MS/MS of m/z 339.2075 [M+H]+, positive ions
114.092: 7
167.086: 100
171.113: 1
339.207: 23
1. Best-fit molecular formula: C21H26N2O2
2. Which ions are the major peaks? 167.086 C13H11+; 114.092 C6H12NO+
3. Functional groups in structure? amide, alcohol, tertiary amine, benzene ring, piperidine
4. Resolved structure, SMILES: CN(C(=O)CN1CCC(O)CC1)C(c1ccccc1)c1ccccc1
5. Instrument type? Bruker timsTOF Pro 2
6. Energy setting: 20 eV
7. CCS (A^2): 187.1
